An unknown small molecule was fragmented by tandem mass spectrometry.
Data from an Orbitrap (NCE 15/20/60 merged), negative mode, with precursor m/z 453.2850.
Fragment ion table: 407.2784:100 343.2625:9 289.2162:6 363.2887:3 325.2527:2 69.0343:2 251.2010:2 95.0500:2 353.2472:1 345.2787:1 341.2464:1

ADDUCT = [M+HCOO]-
FORMULA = C24H40O5
SMILES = CC(CCC(=O)O)C1CCC2C3C(O)CC4CC(O)CCC4(C)C3CC(O)C12C
